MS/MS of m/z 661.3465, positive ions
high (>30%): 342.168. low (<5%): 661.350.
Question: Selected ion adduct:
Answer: [2M+Na]+
Question: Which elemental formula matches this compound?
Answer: C18H25NO4
Question: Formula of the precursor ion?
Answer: C36H50N2NaO8+
Question: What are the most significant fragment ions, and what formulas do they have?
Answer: 342.168 C18H25NNaO4+
Question: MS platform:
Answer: Bruker timsTOF Pro 2
Question: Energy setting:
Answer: 20 eV
Question: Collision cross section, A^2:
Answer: 253.9
